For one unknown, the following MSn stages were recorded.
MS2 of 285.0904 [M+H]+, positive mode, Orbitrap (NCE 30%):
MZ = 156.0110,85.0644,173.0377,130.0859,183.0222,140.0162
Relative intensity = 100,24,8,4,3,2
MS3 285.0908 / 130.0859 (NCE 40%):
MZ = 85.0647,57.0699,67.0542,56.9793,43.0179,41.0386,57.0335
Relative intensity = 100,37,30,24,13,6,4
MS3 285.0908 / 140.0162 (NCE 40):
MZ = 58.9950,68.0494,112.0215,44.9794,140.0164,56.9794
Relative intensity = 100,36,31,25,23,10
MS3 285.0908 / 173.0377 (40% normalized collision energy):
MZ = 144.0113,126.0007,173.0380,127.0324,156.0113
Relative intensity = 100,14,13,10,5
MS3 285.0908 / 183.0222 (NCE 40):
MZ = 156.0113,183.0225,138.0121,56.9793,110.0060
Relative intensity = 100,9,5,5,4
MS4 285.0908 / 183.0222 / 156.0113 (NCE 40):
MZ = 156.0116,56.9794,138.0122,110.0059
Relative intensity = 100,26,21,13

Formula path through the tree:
C12H17N2O4S+, minus C6H5NO2S gives C6H12NO2+
C12H17N2O4S+, minus C6H11NO3 gives C6H6NOS+
C12H17N2O4S+, minus C6H8O2 gives C6H9N2O2S+
C12H17N2O4S+, minus C5H10O2 gives C7H7N2O2S+, minus CHN gives C6H6NO2S+
1. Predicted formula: C12H16N2O4S
2. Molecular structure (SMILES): O=C(O)c1csc(CCNC(=O)C2CCCCO2)n1
